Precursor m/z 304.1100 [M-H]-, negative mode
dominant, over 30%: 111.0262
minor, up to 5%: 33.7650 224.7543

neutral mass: 305.1176
candidate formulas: C15H16FN3O3 (-1.0 ppm), C10H17ClFN7O (+1.8 ppm), C9H18F3N3O5 (-8.5 ppm); 38 CHNOPSFCl formulas within 10 ppm
formula: C15H16FN3O3
precursor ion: C15H15FN3O3-
smiles: O=C(COc1ccccc1F)NC1CCOC1c1ccn[nH]1
instrument: Bruker timsTOF Pro 2
collision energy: 60 eV
ccs: 177.8
